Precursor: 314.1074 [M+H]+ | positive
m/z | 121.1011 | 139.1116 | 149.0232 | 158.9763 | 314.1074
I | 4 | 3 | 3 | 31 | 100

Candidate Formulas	C16H21Cl2NO (+0.3 ppm), C15H21ClNO2P (+0.9 ppm), C13H20N3O2PS (-4.0 ppm); 21 CHNOPSFCl formulas within 5 ppm
Formula	C16H21Cl2NO
Smiles	C(CC1CCCCC1)C(=O)NCc1ccc(Cl)c(Cl)c1
Instrument	Orbitrap ID-X
Collision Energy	NCE 20
